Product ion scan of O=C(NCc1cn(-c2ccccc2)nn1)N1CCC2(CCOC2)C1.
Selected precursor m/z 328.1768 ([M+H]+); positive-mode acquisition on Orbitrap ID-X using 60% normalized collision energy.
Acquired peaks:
mz=130.0654 int=100
mz=103.0544 int=21
mz=128.1073 int=12 <C7H14NO+>
mz=55.0543 int=11 <C4H7+>
mz=95.0492 int=10 <C6H7O+>
mz=81.0699 int=9 <C6H9+>
mz=93.0700 int=5 <C7H9+>
mz=128.0497 int=4
